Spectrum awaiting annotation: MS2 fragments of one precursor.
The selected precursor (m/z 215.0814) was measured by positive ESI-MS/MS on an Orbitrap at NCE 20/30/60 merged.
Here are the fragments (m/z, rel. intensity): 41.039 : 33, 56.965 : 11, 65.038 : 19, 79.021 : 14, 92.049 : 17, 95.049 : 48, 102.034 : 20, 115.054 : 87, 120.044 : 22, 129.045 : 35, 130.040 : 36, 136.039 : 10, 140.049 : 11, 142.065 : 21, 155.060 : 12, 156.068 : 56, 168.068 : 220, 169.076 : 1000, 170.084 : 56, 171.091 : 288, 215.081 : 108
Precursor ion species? [M+H]+
Which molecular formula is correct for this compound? C12H10N2O2
Give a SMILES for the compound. O=C(O)c1nc2ccccc2nc1C1CC1
